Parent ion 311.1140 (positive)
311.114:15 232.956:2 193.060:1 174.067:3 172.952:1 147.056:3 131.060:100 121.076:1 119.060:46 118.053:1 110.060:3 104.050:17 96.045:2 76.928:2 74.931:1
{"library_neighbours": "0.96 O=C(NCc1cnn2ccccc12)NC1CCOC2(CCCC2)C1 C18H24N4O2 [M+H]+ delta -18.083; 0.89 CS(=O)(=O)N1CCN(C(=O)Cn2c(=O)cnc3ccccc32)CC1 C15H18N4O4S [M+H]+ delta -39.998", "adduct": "[M+H]+", "candidate_formulas": "C16H14N4O3 (+0.4 ppm), C9H19F4N2O3P (-0.7 ppm), C11H23ClN4S2 (+4.7 ppm), C15H18O7 (+4.7 ppm); 24 CHNOPSFCl formulas within 5 ppm", "formula": "C16H14N4O3", "smiles": "c1cc(NC(=O)NCc2cnn3ccccc23)cc2c1OCO2", "instrument": "Orbitrap ID-X", "collision_energy": "NCE 15/20/60 merged"}
